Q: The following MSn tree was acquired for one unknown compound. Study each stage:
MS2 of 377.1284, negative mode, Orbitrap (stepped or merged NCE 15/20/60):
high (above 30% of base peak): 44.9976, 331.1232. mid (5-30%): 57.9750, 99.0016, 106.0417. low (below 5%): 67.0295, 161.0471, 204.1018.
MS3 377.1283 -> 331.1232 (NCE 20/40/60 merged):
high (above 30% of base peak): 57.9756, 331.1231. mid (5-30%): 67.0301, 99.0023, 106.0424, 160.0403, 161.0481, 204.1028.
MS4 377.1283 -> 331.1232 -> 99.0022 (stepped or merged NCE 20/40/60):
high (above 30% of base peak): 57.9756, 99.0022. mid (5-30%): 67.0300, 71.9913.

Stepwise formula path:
C17H21N4O4S- -(CH2O2)-> C16H19N4O2S- -(C13H16N2O2)-> C3H3N2S-
- Ionized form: [M+HCOO]-
- Composition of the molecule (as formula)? C16H20N4O2S
- Annotation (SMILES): Cc1nnc(N2CC(NC(=O)c3ccc(OC(C)C)cc3)C2)s1
